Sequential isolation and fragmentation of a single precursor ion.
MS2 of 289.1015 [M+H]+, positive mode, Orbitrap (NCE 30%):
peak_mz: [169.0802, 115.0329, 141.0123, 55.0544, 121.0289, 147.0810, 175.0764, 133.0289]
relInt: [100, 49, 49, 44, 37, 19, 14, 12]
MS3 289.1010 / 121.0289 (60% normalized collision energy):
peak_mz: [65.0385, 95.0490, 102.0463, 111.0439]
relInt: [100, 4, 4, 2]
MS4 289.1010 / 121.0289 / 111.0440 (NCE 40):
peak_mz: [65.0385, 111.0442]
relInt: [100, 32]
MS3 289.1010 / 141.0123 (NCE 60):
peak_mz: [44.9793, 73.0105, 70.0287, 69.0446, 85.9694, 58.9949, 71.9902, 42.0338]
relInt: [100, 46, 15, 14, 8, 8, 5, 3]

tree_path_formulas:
C15H17N2O2S+, minus C8H12N2S gives C7H5O2+
C15H17N2O2S+, minus C10H12O gives C5H5N2OS+
Give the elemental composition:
C15H16N2O2S
Proposed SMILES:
Cc1cnc(NC(=O)c2ccccc2OCC2CC2)s1
